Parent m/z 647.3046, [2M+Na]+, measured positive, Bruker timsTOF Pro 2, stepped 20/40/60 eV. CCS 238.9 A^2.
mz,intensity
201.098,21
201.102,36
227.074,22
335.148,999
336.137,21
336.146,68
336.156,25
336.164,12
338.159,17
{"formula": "C17H20N4O2", "fragments": "335.148 C17H20N4NaO2+", "smiles": "CC(=O)Nc1cccc(C(C)NC(=O)NCc2cccnc2)c1"}
